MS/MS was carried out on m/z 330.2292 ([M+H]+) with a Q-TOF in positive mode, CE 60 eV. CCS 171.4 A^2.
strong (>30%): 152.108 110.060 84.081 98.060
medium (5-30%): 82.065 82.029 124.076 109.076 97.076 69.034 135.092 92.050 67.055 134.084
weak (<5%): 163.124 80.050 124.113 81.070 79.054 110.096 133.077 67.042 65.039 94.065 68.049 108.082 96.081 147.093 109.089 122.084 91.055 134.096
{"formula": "C18H27N5O", "smiles": "Cc1cc(C)n(CC2CCCN2C(=O)CCCn2ccnc2C)n1", "name": "1-{2-[(3,5-dimethyl-1H-pyrazol-1-yl)methyl]pyrrolidin-1-yl}-4-(2-methyl-1H-imidazol-1-yl)butan-1-one"}
